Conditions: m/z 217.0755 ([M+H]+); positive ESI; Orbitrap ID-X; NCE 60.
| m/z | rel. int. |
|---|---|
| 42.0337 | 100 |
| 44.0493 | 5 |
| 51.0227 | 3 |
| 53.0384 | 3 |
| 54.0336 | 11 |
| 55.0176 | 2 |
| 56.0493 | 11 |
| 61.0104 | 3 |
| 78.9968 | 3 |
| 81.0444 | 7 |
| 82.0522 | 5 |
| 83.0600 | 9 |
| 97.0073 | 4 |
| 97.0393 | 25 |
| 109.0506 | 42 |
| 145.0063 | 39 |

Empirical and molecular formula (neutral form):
C7H12N4O2S
Enter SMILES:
Cn1cc(S(=O)(=O)N2CC(N)C2)cn1
